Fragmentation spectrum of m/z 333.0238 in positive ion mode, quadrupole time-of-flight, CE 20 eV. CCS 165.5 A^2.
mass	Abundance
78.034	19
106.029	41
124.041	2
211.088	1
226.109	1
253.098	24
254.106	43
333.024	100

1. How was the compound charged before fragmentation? [M+H]+
2. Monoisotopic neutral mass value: 332.0160
3. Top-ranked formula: C15H13BrN2O2
4. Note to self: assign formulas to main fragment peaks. 254.106 C15H14N2O2+; 253.098 C15H13N2O2+; 106.029 C6H4NO+
5. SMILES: C1(C)CN(C(=O)c2ccccn2)c2cc(Br)ccc2O1
